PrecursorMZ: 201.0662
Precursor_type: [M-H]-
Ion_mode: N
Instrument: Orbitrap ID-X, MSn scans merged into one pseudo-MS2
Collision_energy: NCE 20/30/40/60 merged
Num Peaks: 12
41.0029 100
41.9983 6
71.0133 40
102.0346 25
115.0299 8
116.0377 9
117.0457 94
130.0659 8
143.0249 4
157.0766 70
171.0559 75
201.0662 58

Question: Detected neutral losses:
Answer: CH2O (formaldehyde) to 171.0559
Question: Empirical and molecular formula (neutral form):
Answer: C11H10N2O2
Question: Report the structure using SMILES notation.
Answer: O=C(O)C1CN(c2ccccc2C#N)C1
